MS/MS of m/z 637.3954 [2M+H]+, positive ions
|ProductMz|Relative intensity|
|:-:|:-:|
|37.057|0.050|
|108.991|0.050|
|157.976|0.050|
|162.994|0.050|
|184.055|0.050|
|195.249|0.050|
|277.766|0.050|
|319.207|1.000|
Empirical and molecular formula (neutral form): C18H26N2O3. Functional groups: amide; pyridine; morpholine. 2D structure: C1CCCC2(C1)COCCN2C(=O)c1ccc(C)nc1OCC. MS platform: Bruker timsTOF Pro 2. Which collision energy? 20 eV. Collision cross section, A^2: 233.9.
